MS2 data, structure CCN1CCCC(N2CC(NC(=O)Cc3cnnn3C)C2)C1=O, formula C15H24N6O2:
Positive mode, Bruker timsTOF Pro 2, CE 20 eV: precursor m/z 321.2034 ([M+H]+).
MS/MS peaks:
pic 82.066 intensité 4 / pic 84.081 intensité 6 / pic 96.081 intensité 5 / pic 98.097 intensité 19 / pic 108.081 intensité 4 / pic 113.071 intensité 6 / pic 125.071 intensité 14 / pic 127.123 intensité 5 / pic 139.087 intensité 8 / pic 151.087 intensité 14 / pic 153.103 intensité 4 / pic 153.139 intensité 7 / pic 155.118 intensité 34 / pic 167.107 intensité 8 / pic 169.134 intensité 3 / pic 181.134 intensité 100 / pic 252.171 intensité 46 / pic 275.188 intensité 3 / pic 293.198 intensité 36 / pic 321.204 intensité 74
Collision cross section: 184.6
